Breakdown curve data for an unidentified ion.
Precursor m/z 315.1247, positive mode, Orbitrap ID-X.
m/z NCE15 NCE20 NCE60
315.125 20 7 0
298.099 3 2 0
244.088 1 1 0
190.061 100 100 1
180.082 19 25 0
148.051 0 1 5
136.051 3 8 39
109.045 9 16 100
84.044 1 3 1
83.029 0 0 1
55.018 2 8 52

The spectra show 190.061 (C9H8N3O2+) as the strongest signal at low energy, with 109.045 (C7H6F+) taking its place at high energy.
- Which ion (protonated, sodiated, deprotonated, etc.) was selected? [M+H]+
- Fragment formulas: 190.061 C9H8N3O2+; 180.082 C10H11FNO+; 109.045 C7H6F+; 55.018 C3H3O+
- Suggest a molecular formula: C16H15FN4O2
- Can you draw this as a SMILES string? O=C(CCn1ccn2nccc2c1=O)NCc1ccc(F)cc1
